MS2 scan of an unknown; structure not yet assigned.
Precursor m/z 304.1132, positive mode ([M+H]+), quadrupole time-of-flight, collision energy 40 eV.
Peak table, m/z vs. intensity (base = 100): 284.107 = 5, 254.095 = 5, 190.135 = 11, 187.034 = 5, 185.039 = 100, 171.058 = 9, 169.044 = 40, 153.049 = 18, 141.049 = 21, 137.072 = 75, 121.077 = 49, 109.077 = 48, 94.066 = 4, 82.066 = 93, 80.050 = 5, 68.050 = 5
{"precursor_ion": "C12H19FN3O3S+", "formula": "C12H18FN3O3S", "rdbe": "5", "smiles": "O=S(=O)(c1cn2c(n1)CCCC2)N1CCC(F)(CO)C1"}
